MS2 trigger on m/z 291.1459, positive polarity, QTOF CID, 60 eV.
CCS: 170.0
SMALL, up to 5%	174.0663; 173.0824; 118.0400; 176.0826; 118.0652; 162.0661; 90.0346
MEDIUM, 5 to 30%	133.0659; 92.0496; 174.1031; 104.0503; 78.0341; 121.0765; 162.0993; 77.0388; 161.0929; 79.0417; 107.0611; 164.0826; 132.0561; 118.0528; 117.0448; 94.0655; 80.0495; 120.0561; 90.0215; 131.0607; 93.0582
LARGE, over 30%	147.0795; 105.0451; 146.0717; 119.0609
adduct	[M+H]+
formula	C14H18N4O3
smiles	Cc1cc(C(=O)N(C)C2COCC2O)c2cnn(C)c2n1
name	N-[(3R,4S)-4-hydroxyoxolan-3-yl]-N,1,6-trimethyl-1H-pyrazolo[3,4-b]pyridine-4-carboxamide
